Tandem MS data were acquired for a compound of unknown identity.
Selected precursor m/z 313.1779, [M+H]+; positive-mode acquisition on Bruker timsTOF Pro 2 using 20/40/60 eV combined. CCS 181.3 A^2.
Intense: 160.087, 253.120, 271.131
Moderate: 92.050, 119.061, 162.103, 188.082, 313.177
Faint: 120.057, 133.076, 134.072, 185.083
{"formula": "C16H20N6O", "smiles": "Cc1cc(C(=O)Nc2ccnn2C(C)C)c2c(C)nn(C)c2n1"}
